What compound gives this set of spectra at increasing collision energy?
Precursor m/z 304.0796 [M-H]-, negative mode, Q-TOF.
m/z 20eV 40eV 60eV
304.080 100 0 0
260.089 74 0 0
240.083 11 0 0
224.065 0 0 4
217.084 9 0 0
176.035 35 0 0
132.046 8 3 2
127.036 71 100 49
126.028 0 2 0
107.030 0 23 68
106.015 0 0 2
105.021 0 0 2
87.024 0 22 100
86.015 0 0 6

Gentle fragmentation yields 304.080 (C16H12F2NO3-) as the main ion, while stronger fragmentation makes 87.024 (C7H3-) the main ion.
What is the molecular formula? C16H13F2NO3. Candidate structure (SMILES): c1cc(CC(=O)NCc2cccc(C(=O)O)c2)cc(F)c1F.
